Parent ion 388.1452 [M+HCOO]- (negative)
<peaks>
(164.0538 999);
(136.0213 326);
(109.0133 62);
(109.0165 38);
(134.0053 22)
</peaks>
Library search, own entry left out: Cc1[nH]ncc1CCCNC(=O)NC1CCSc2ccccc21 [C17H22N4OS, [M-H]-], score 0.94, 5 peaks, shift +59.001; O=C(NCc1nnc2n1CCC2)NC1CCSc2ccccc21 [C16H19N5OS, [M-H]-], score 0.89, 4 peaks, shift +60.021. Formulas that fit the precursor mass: C17H21N5OS (+0.9 ppm), C14H25N5OS2 (-8.9 ppm), C12H19ClFN9 (+9.9 ppm); 50 CHNOPSFCl formulas within 10 ppm. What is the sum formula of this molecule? C17H21N5OS. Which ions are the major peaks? 164.0538 C9H10NS-; 136.0213 C7H6NS-; 109.0133 C6H5S-. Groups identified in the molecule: urea, thioether, benzene ring. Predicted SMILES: O=C(NCc1nnc2n1CCCC2)NC1CCSc2ccccc21. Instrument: Bruker timsTOF Pro 2. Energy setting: 40 eV. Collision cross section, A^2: 191.9.
